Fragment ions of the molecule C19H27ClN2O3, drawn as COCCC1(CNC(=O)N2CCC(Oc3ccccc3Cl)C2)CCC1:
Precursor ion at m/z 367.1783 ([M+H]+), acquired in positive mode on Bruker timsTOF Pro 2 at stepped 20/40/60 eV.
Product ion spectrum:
{"mz": [70.0655, 95.0858, 99.0000, 125.0157, 126.9949, 138.0919, 141.0103, 146.0732, 153.0105, 195.0212, 196.0167, 198.0687, 224.0476, 335.1525, 367.1795], "intensity": [28, 46, 14, 40, 15, 20, 13, 21, 48, 15, 27, 100, 30, 33, 86], "label": ["C4H8N+", "C7H11+", "C5H4Cl+", "C7H6Cl+", "C6H4ClO+", "C8H12NO+", "C7H6ClO+", "", "C8H6ClO+", "C10H8ClO2+", "C9H7ClNO2+", "C10H13ClNO+", "C11H11ClNO2+", "C18H24ClN2O2+", "C19H28ClN2O3+"]}
